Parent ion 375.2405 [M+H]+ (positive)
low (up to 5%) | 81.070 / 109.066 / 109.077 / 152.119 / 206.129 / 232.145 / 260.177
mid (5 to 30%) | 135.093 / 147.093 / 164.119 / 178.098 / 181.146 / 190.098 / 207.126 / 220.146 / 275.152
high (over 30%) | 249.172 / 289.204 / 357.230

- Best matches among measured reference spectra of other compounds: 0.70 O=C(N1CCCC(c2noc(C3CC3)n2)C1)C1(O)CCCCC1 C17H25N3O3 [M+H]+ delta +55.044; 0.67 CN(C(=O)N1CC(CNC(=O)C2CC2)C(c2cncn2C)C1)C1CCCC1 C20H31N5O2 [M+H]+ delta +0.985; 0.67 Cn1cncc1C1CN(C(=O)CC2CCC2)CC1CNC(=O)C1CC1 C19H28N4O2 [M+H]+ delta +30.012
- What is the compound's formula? C20H30N4O3
- Which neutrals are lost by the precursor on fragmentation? H2O (water) to 357.230
- Resolved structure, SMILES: Cn1cncc1C1CN(C(=O)CC2(O)CCCC2)CC1CNC(=O)C1CC1
- Instrument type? Bruker timsTOF Pro 2
- Collision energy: 40 eV
- CCS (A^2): 195.8
